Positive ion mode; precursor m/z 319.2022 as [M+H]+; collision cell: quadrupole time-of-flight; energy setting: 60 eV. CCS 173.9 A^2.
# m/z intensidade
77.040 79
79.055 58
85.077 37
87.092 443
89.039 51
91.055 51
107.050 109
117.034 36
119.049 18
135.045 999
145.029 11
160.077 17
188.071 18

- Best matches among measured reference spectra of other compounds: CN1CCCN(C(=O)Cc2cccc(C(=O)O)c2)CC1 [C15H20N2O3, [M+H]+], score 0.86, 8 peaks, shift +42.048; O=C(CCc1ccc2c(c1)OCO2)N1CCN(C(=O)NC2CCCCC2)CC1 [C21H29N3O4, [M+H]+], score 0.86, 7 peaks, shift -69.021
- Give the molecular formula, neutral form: C18H26N2O3
- Looking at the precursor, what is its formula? C18H27N2O3+
- Product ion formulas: 135.045 C8H7O2+, 107.050 C7H7O+, 91.055 C7H7+, 89.039 C7H5+, 87.092 C4H11N2+, 85.077 C4H9N2+, 79.055 C6H7+, 77.040 C6H5+
- Motif-indicating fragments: 91.055 = benzyl/tropylium, 77.040 = phenyl
- Functional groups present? carboxylic acid, amide, tertiary amine, benzene ring, piperazine
- Structure, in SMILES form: C1CN(C(C)(C)CC)CCN1C(=O)Cc1cccc(C(=O)O)c1
- Which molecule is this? 3-{2-[4-(2-methylbutan-2-yl)piperazin-1-yl]-2-oxoethyl}benzoic acid
